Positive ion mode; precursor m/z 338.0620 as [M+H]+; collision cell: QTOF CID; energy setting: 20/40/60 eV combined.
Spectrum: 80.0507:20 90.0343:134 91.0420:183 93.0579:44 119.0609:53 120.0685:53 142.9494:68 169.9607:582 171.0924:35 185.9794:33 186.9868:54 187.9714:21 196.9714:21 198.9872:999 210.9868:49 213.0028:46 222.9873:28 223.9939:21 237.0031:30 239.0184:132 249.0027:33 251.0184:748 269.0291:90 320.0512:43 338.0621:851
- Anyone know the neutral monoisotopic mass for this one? 337.0538
- Precursor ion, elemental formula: C13H17BrN5O+
- What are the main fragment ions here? 251.0184 C11H12BrN2+; 198.9872 C7H8BrN2+; 169.9607 C6H5BrN+
- Peak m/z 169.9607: C6H5BrN+
- The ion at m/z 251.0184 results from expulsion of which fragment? C2H5N3O
- Molecular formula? C13H16BrN5O
- From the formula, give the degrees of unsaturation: 8
- Detected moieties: alcohol, aniline nitrogen, pyridine, pyrrolidine, aryl bromide
- Compound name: 1-(5-bromo-3-methylpyridin-2-yl)-3-[(1H-1,2,3-triazol-1-yl)methyl]pyrrolidin-3-ol
- Structure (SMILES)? Cc1cc(Br)cnc1N1CCC(O)(Cn2ccnn2)C1
